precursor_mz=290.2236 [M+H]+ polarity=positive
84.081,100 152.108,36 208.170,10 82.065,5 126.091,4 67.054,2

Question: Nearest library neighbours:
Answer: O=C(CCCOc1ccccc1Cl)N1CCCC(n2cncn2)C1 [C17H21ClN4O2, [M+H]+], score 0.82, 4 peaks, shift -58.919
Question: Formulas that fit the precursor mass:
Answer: C14H28FN3O2 (-0.8 ppm), C15H32NO2P (-2.6 ppm), C17H27N3O (+3.2 ppm), C16H32ClNO (-3.2 ppm), C10H24FN9 (+8.5 ppm); 6 CHNOPSFCl formulas within 10 ppm
Question: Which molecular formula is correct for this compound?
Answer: C17H27N3O
Question: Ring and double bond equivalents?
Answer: 6
Question: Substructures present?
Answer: amide; pyrrolidine; imidazole
Question: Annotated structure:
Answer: Cc1nccn1CC1CCCN1C(=O)CC1CC(C)(C)C1
Question: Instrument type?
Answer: Bruker timsTOF Pro 2
Question: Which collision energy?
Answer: 60 eV
Question: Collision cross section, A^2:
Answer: 174.4
